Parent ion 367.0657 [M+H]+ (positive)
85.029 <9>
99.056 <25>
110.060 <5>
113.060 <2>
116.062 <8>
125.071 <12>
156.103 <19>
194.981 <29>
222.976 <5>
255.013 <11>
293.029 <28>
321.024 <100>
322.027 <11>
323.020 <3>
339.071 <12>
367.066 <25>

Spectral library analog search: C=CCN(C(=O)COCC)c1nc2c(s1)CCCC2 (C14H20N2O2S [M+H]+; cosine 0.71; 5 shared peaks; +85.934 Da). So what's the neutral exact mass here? 366.0579. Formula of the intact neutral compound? C16H19BrN2O3. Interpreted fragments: 339.071 C15H20BrN2O2+, 321.024 C14H14BrN2O2+, 293.029 C13H14BrN2O+, 255.013 C10H12BrN2O+, 194.981 C9H8Br+, 156.103 C8H14NO2+, 125.071 C6H9N2O+, 99.056 C4H7N2O+. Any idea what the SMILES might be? CCOC1CC1C(=O)N1CCNC(=O)C1c1ccc(Br)cc1. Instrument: Bruker timsTOF Pro 2. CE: 20 eV. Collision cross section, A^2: 180.2.
